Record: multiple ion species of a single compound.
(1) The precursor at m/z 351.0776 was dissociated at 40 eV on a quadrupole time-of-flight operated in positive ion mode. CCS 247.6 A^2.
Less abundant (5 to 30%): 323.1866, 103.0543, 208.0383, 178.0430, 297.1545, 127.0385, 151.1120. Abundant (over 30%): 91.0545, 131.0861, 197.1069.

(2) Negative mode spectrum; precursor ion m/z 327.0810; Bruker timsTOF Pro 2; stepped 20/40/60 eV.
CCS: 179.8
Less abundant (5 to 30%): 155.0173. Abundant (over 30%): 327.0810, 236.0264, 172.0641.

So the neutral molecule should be 328.0884 from 351.0776 as [M+Na]+, 328.0883 from 327.0810 as [M-H]-.
Question: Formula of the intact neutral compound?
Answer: C17H16N2O3S
Question: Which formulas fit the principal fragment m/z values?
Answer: from the [M-H]- precursor, 236.0264 C10H8N2O3S-; 172.0641 C10H8N2O-; 155.0173 C7H7O2S-
Question: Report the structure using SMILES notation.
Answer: Cc1ccc(-c2noc(CS(=O)(=O)Cc3ccccc3)n2)cc1
